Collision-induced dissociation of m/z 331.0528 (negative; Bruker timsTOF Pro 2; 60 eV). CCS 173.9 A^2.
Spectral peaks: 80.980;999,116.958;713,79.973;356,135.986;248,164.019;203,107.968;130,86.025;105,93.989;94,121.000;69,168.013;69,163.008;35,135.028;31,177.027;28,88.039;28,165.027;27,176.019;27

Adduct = [M-H]-
Fragments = 164.019 C8H6NOS-, 135.986 C6H2NOS-, 121.000 C6H3NS-, 116.958 C4H2ClS-, 93.989 C5H2S-, 86.025 C3H4NO2-, 80.980 C4HS-, 79.973 C4S-
Formula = C13H17ClN2O4S
Smiles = N(C)(CC(=O)O)CC1CN(C(=O)c2ccc(Cl)s2)CCO1
Name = 2-({[4-(5-chlorothiophene-2-carbonyl)morpholin-2-yl]methyl}(methyl)amino)acetic acid
